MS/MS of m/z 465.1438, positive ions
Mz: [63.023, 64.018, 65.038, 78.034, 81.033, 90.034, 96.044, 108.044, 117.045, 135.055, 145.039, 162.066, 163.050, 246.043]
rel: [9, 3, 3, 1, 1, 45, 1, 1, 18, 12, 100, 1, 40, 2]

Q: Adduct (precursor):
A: [M+H]+
Q: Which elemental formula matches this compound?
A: C23H21ClN6O3
Q: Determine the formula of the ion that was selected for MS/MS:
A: C23H22ClN6O3+
Q: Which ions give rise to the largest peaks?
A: 163.050 C8H7N2O2+; 145.039 C8H5N2O+; 135.055 C7H7N2O+; 117.045 C7H5N2+; 63.023 C5H3+
Q: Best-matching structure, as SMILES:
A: COCCOc1nc(-c2ccc(Cl)nc2)nc2c1CN(C(=O)c1ncn3ccccc13)CC2
Q: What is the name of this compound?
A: THPP-1
Q: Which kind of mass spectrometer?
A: Orbitrap ID-X, MSn scans merged into one pseudo-MS2
Q: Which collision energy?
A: stepped or merged NCE 20/30/40/60
